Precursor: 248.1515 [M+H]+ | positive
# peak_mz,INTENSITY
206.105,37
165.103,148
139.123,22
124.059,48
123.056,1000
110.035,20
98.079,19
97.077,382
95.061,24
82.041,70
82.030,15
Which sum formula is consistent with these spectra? C12H17N5O. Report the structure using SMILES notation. CCCn1nc(C)c(C(=O)Nc2cn[nH]c2)c1C. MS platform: Bruker timsTOF Pro 2. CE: 40 eV.
